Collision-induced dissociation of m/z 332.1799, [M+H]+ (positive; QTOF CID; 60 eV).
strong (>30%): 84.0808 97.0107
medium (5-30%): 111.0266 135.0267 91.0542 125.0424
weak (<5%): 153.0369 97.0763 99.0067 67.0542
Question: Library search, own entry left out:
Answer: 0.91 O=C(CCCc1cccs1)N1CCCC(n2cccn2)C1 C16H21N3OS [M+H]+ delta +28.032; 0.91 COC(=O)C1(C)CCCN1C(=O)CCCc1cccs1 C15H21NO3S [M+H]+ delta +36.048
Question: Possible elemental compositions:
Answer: C18H25N3OS (+2.4 ppm), C15H23F6N (-2.6 ppm), C10H21N9O4 (+2.9 ppm), C19H26NO2P (+7.6 ppm); 35 CHNOPSFCl formulas within 10 ppm
Question: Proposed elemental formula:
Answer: C18H25N3OS
Question: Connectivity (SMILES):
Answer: Cc1cc(C)n(C2CCCN(C(=O)CCCc3cccs3)C2)n1
